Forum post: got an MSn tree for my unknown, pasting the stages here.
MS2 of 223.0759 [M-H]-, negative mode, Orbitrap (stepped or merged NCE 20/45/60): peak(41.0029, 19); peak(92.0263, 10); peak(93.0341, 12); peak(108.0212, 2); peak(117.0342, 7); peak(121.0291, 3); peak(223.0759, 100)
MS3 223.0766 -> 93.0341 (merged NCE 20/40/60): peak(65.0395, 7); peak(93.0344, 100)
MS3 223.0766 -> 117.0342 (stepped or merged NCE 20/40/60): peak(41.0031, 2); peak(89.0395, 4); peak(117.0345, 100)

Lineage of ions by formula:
C15H11O2- -(C9H6O)-> C6H5O-
C15H11O2- -(C7H6O)-> C8H5O-
- Neutral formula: C15H12O2
- Assign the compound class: Linear 1,3-diarylpropanoids / Chalcones and dihydrochalcones
- Record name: 4'-Hydroxychalcone
- Elucidated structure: O=C(C=Cc1ccccc1)c1ccc(O)cc1
